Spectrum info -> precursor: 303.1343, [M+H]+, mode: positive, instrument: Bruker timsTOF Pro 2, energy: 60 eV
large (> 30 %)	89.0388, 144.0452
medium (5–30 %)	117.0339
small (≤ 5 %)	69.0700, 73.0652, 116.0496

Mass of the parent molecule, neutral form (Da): 302.1267
Annotated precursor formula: C16H19N2O4+
Note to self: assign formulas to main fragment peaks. 144.0452 C9H6NO+
Fragment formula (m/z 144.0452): C9H6NO+
Seeing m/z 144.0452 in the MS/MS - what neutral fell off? C7H13NO3
Neutral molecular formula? C16H18N2O4
Determine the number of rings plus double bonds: 9
What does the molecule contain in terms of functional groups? carboxylic acid, amide, benzene ring, pyridine
Molecular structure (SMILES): O=C(NC(C)(C)CCC(=O)O)c1cc2ccccc2c(=O)[nH]1
Molecule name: 4-methyl-4-[(1-oxo-1,2-dihydroisoquinolin-3-yl)formamido]pentanoic acid
